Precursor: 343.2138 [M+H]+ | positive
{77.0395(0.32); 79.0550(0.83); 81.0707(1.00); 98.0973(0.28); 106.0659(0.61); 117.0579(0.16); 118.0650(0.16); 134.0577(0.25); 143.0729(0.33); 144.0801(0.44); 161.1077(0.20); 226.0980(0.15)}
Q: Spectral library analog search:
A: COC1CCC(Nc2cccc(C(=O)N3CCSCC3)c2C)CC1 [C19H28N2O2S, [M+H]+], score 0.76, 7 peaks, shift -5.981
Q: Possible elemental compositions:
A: C17H31N2O3P (-2.1 ppm), C19H26N4O2 (+2.8 ppm), C14H32FN2O4P (-5.4 ppm), C12H31N4O5P (+9.7 ppm); 33 CHNOPSFCl formulas within 10 ppm
Q: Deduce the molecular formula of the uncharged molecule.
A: C19H26N4O2
Q: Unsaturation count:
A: 9
Q: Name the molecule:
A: N-(4-{[5-(3-ethyl-1,2,4-oxadiazol-5-yl)-2-methylphenyl]amino}cyclohexyl)acetamide
Q: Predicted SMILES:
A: C1CC(NC(C)=O)CCC1Nc1cc(-c2nc(CC)no2)ccc1C
Q: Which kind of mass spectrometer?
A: Bruker timsTOF Pro 2
Q: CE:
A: 60 eV
Q: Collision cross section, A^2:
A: 181.1
